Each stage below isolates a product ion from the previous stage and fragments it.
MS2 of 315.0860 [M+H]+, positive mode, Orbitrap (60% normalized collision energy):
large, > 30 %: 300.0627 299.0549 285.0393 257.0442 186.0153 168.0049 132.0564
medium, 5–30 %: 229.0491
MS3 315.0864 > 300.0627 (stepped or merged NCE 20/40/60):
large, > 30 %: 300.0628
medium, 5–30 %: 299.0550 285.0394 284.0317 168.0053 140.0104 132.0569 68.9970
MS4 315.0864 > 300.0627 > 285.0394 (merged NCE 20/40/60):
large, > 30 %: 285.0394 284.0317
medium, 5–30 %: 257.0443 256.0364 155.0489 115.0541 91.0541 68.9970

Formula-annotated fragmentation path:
C17H15O6+ -(CH3)-> C16H12O6+ -(CH3)-> C15H9O6+
Question: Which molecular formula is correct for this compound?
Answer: C17H14O6
Question: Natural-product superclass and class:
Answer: Shikimates and Phenylpropanoids / Isoflavonoids / Isoflavones
Question: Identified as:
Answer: Irisolidone
Question: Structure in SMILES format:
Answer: COc1ccc(-c2coc3cc(O)c(OC)c(O)c3c2=O)cc1
Question: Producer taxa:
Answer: Pueraria montana, Iris tingitana, Wisteria brachybotrys, among others
